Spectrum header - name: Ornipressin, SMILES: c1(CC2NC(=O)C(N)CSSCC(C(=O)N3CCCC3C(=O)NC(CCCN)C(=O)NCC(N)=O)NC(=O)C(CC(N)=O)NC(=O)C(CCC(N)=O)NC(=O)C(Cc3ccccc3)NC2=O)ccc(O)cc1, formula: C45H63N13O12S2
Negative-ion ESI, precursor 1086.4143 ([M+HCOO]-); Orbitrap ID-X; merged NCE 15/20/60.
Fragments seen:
strong | 99.0194	266.1617	73.0401	187.1193	203.0817	127.0506	142.0620	152.0815	162.0553	256.1072	113.0716
